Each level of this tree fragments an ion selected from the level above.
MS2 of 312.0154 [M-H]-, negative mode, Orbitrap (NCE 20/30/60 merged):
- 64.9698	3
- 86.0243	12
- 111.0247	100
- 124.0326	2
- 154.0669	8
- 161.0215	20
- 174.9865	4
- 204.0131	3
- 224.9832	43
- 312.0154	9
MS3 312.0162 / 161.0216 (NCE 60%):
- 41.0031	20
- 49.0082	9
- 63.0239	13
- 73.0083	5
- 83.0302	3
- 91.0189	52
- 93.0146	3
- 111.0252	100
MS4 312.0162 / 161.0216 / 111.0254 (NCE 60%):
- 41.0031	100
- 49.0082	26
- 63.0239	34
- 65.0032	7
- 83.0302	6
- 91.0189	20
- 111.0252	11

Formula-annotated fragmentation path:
C10H9F3NO5S-, minus C3H5NO4S gives C7H4F3O-, minus CF2 gives C6H4FO-
Proposed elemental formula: C10H10F3NO5S
What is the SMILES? CN(CC(=O)O)S(=O)(=O)c1cc(F)ccc1OC(F)F
